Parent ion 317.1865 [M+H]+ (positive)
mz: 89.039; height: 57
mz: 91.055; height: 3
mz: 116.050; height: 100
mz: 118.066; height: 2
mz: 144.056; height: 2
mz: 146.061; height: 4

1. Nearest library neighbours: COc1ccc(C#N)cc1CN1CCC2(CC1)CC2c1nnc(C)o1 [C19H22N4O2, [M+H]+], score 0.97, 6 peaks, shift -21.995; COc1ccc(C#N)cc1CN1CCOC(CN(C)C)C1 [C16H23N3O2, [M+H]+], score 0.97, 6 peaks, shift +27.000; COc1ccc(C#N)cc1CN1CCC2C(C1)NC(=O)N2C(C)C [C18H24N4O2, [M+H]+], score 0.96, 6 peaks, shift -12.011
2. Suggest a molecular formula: C18H24N2O3
3. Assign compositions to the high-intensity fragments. 146.061 C9H8NO+, 116.050 C8H6N+, 89.039 C7H5+
4. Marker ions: 91.055 = benzyl/tropylium
5. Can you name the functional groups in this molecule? alcohol; methoxy; tertiary amine; nitrile; benzene ring; morpholine
6. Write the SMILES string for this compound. COc1ccc(C#N)cc1CN1CCOCC1C1CCCC1O
7. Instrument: Bruker timsTOF Pro 2
8. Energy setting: 60 eV
9. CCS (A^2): 176.5
